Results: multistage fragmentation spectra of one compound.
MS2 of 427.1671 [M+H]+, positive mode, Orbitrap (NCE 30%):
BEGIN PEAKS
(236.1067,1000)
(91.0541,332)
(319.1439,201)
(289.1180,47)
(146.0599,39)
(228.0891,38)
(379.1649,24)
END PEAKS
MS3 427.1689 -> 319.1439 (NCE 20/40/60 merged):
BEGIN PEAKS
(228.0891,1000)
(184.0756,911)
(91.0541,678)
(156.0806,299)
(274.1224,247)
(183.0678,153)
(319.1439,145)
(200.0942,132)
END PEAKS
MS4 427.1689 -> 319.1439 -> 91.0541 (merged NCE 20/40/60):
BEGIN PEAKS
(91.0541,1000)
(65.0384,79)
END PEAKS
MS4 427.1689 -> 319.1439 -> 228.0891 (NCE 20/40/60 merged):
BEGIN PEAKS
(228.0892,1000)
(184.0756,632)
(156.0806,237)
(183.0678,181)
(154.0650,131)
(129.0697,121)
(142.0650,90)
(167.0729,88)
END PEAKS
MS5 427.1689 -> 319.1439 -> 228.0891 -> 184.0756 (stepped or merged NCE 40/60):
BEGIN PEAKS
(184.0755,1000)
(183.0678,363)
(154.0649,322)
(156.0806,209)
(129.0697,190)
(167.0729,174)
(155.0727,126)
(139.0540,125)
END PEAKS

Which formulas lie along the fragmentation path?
C23H27N2O4S+ -(C3H8O2S)-> C20H19N2O2+ -(C13H12N2O2)-> C7H7+
C23H27N2O4S+ -(C3H8O2S)-> C20H19N2O2+ -(C7H7)-> C13H12N2O2+ -(CH2NO)-> C12H10NO+
Formula	C23H26N2O4S
Smiles	O=C(Cn1ccc2cc(OCc3ccccc3)ccc21)NC(CCSC)C(=O)OC
